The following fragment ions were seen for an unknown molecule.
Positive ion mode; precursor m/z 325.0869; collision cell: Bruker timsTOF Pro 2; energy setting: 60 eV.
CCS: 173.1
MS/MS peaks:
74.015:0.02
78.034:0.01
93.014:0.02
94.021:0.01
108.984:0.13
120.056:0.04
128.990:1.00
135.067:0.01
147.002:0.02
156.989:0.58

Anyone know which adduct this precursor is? [M+H]+
Anyone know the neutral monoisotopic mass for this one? 324.0789
State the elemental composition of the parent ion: C14H15ClFN4O2+
Dominant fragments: 128.990 C6H3ClF+, 120.056 C6H6N3+, 108.984 C6H2Cl+
Propose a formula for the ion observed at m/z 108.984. C6H2Cl+
The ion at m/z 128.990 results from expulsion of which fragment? C8H12N4O2
What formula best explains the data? C14H14ClFN4O2
Calc. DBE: 9
Functional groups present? amide, methoxy, benzene ring, pyrrolidine, aryl fluoride, aryl chloride
Predicted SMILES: COC1CC(c2ncn[nH]2)N(C(=O)c2cc(F)cc(Cl)c2)C1
